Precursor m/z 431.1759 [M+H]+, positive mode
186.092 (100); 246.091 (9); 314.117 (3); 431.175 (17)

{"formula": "C21H26N4O4S", "fragments": "314.117 C13H20N3O4S+, 246.091 C9H16N3O3S+, 186.092 C12H12NO+", "smiles": "c12ccccc1[nH]cc2CCCC(=O)N1CCN(S(=O)(=O)c2c(C)noc2C)CC1", "instrument": "Bruker timsTOF Pro 2", "collision_energy": "20 eV", "ccs": "197.8"}
